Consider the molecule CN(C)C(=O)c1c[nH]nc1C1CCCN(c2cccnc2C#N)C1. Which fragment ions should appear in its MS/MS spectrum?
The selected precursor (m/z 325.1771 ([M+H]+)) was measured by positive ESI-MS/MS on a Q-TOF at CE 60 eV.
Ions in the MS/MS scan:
30-100% at m/z 77.0394 78.0345 [C5H4N+] 79.0551 105.0454 [C6H5N2+] 106.0655 [C7H8N+] 118.0530 [C7H6N2+] 132.0560 [C7H6N3+] 133.0767 [C8H9N2+] 170.0725 [C10H8N3+] 205.0766 206.0812 208.0857 [C13H10N3+].
5-30% at m/z 80.0506 [C5H6N+] 103.0296 [C6H3N2+] 116.0503 [C8H6N+] 131.0610 [C8H7N2+] 169.0728 217.0760 245.0835.
CCS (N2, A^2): 174.2
